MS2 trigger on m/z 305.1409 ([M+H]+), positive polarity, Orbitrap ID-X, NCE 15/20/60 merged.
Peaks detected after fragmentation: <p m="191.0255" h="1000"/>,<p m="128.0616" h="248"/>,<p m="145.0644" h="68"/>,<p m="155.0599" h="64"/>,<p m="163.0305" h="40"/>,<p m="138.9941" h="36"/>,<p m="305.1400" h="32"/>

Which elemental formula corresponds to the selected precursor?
C17H22ClN2O+
Neutral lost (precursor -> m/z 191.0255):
C6H14N2
Which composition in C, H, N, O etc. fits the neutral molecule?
C17H21ClN2O
Propose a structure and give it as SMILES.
Clc1cccc(-c2ccc(CNCC3CCNCC3)o2)c1
